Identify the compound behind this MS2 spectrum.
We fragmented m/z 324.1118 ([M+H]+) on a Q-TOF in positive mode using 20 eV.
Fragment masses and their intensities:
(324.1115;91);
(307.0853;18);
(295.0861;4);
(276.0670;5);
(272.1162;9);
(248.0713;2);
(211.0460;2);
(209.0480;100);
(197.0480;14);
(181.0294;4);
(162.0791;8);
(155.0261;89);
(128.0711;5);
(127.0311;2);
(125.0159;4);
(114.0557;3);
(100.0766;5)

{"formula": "C15H18ClN3O3", "smiles": "COc1ccc(Cl)cc1Cc1noc(C2OCCC2CN)n1", "name": "1-[(2S,3S)-2-{3-[(5-chloro-2-methoxyphenyl)methyl]-1,2,4-oxadiazol-5-yl}oxolan-3-yl]methanamine"}
